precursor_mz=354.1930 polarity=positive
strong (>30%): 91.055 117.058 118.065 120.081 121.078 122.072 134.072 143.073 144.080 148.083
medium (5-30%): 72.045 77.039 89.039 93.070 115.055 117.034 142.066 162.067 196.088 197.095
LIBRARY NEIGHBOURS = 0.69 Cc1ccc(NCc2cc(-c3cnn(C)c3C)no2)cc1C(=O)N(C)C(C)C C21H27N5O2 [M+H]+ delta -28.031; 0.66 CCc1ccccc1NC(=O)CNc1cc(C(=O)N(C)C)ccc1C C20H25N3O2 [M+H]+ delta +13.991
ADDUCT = [M+H]+
CANDIDATE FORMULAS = C16H32FNO2S2 (-0.4 ppm), C19H23N5O2 (+1.6 ppm), C11H27N7O4S (+3.4 ppm), C16H24F5N3 (-9.4 ppm); 35 CHNOPSFCl formulas within 10 ppm
FORMULA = C19H23N5O2
FRAGMENTS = 144.080 C10H10N+; 143.073 C10H9N+; 134.072 C7H8N3+; 122.072 C6H8N3+; 120.081 C8H10N+; 118.065 C8H8N+; 117.058 C8H7N+; 91.055 C7H7+
SMILES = N(C)(C)C(=O)c1ccc(C)c(NCc2cc(-c3cnn(C)c3C)no2)c1
INSTRUMENT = Bruker timsTOF Pro 2
COLLISION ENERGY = 60 eV
CCS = 184.9
